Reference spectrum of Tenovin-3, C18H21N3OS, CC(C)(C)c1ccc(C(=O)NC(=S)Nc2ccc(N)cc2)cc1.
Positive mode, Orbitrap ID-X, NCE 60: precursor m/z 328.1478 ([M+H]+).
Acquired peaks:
strong (>30%): 57.0697 93.0571 151.0325 161.0962
medium (5-30%): 91.0541 105.0698 122.0599 146.0726
